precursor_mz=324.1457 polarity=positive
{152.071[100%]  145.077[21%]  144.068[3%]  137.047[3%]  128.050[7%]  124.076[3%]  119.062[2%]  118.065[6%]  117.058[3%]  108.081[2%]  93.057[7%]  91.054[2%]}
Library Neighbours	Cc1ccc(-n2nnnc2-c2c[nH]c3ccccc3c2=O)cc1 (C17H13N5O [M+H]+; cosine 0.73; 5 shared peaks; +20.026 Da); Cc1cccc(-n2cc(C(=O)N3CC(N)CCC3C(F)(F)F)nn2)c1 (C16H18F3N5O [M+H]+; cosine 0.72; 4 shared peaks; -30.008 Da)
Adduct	[M+H]+
Neutral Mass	323.1382
Candidate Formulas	C17H17N5O2 (+0.6 ppm), C12H17F4N5O (+4.6 ppm), C9H18FN7O5 (+9.5 ppm), C14H21N5O2S (-9.8 ppm), C8H20F3N5O5 (-10.0 ppm); 34 CHNOPSFCl formulas within 10 ppm
Formula	C17H17N5O2
Precursor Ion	C17H18N5O2+
Smiles	CCc1cnccc1C(=O)Nc1ccc(-n2cc(CO)nn2)cc1
Instrument	Bruker timsTOF Pro 2
Collision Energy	40 eV
Ccs	188.2
